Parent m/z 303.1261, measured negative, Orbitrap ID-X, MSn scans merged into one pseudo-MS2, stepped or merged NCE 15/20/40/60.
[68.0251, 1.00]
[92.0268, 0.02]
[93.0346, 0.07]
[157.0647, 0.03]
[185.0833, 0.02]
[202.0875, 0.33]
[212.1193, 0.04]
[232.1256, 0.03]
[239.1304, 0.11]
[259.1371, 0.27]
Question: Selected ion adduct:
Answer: [M-H]-
Question: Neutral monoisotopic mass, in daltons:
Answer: 304.1336
Question: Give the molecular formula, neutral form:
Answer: C15H17FN4O2
Question: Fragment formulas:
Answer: 259.1371 C14H16FN4-; 239.1304 C14H15N4-; 202.0875 C12H12NO2-; 68.0251 C2H2N3-
Question: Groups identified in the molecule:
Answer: carboxylic acid, tertiary amine, benzene ring, piperidine, aryl fluoride
Question: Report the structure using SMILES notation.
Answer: O=C(O)C(c1ccccc1F)N1CCCC(n2cncn2)C1
